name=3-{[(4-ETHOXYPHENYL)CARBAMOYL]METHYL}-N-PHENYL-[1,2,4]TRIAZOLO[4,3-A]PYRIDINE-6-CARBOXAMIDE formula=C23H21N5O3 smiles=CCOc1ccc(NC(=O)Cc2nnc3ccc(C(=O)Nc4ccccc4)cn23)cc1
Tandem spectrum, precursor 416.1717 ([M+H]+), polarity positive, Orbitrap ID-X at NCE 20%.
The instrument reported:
mz 416.1717 intens 100 = C23H22N5O3+
mz 279.0876 intens 60 = C15H11N4O2+
mz 398.1612 intens 27 = C23H20N5O2+
mz 269.1032 intens 10 = C14H13N4O2+
mz 138.0913 intens 7 = C8H12NO+
